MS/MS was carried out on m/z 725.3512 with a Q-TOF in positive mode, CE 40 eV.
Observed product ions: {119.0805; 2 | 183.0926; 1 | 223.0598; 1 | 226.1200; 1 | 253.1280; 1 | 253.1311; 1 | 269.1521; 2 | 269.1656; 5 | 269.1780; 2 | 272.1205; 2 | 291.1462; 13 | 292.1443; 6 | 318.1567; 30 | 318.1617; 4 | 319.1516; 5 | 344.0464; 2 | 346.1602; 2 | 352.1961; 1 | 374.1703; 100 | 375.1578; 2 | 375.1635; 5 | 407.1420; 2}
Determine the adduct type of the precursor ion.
[2M+Na]+
What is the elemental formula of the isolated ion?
C36H42N14NaO2+
Elemental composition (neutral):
C18H21N7O
Total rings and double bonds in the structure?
12
Candidate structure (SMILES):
N1(c2ccc3nnnn3n2)CCN(C(=O)C(C)(C)c2ccccc2)CC1
